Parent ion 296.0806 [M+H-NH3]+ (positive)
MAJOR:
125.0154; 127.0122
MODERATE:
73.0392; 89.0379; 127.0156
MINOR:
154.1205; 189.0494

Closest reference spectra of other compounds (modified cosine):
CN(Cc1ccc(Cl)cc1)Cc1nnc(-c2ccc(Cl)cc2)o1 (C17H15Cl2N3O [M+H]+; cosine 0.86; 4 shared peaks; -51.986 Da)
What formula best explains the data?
C13H17ClN4O3
Annotate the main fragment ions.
125.0154 C7H6Cl+, 89.0379 C7H5+, 73.0392 C2H5N2O+
Q: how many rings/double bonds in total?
7
Proposed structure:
CC(Cc1ccccc1Cl)NC(=O)NC(C(N)=O)C(N)=O
MS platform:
Bruker timsTOF Pro 2
Energy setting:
40 eV
CCS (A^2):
159.6
